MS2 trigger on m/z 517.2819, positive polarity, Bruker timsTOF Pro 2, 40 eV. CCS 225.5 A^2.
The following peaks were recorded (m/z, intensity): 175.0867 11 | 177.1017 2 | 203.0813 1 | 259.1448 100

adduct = [2M+H]+
fragments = 259.1448 C15H19N2O2+; 175.0867 C10H11N2O+
formula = C15H18N2O2
smiles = CC1CC1C(=O)Nc1ccc(N2CCCC2=O)cc1
name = 2-methyl-N-[4-(2-oxopyrrolidin-1-yl)phenyl]cyclopropane-1-carboxamide
